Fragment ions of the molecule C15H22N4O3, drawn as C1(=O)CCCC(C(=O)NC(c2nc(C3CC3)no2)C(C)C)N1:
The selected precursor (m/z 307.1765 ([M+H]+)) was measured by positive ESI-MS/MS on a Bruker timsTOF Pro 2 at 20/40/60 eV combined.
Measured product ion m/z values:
>30%: 98.061 [C5H8NO+], 182.129 [C9H16N3O+], 307.177 [C15H23N4O3+]
5-30%: 72.082 [C4H10N+], 197.129 [C10H17N2O2+]
<5%: 70.067 [C4H8N+], 165.102 [C9H13N2O+]
CCS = 180.1
